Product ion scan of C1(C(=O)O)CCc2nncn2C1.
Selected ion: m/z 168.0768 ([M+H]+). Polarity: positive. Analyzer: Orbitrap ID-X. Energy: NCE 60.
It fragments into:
msms = [(53.0384, 23), (55.0289, 21), (68.0492, 15), (78.0336, 20), (80.0491, 12), (82.0397, 18), (83.0475, 75), (95.0601, 55), (96.0441, 83), (96.0553, 27), (100.0503, 54), (107.0475, 23), (108.0554, 9), (110.0710, 14), (120.0554, 17), (122.0710, 100), (124.0867, 42), (150.0661, 10), (168.0768, 11)]
